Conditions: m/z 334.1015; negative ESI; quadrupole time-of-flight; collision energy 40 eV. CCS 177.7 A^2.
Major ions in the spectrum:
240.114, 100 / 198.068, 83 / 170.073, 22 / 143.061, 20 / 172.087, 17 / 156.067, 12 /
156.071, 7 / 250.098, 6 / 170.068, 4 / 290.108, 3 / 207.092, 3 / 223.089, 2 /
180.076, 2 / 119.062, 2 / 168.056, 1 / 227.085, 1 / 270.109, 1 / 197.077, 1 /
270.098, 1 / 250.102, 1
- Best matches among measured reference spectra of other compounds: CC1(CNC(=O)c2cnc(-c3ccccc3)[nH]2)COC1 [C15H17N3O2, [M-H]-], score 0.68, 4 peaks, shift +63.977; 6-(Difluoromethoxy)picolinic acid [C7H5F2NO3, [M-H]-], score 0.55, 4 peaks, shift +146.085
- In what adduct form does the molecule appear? [M-H]-
- Uncharged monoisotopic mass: 335.1081
- What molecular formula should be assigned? C16H15F2N3O3
- Assign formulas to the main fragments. 240.114 C14H14N3O-; 198.068 C11H8N3O-; 172.087 C10H10N3-; 170.073 C10H8N3-; 143.061 C9H7N2-
- Rings/DBs: 10
- Resolved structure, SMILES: c1ccc(-n2ccc(C(=O)O)n2)cc1CNC(=O)C1C(C)C1(F)F
